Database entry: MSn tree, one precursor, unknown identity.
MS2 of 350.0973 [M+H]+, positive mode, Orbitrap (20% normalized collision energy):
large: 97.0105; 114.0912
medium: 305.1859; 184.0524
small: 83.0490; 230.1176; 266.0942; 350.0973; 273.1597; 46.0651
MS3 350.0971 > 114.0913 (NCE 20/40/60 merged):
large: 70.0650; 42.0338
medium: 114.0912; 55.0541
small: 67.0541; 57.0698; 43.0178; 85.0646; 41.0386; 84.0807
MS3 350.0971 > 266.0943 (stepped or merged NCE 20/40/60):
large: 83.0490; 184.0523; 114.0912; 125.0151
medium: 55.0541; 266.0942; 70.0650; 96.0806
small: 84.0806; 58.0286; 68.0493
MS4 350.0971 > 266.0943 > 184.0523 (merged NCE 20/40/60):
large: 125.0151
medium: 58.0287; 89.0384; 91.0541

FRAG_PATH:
C18H21ClNO2S+ -(C12H9ClOS)-> C6H12NO+
C18H21ClNO2S+ -(C4H4S)-> C14H17ClNO2+ -(C5H6O)-> C9H11ClNO+
{"formula": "C18H20ClNO2S", "smiles": "O=C(Cc1ccccc1Cl)N(Cc1cccs1)C1CCOCC1"}
